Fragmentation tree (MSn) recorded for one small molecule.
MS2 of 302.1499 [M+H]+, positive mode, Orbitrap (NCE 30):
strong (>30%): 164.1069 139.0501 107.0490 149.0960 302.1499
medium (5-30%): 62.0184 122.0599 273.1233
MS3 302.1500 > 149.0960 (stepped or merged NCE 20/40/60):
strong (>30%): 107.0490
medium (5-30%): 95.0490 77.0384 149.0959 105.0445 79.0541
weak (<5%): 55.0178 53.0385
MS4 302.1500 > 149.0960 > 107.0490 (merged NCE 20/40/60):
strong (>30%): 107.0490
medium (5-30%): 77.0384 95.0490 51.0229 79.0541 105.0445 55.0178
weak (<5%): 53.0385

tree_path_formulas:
C16H20N3O3+ -(C6H7N3O2)-> C10H13O+ -(C3H6)-> C7H7O+
{"formula": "C16H19N3O3", "name": "2-METHOXY-N-[(4-PROPOXYPHENYL)METHYL]PYRIMIDINE-5-CARBOXAMIDE", "smiles": "O(C)c1ncc(C(=O)NCc2ccc(OCCC)cc2)cn1"}
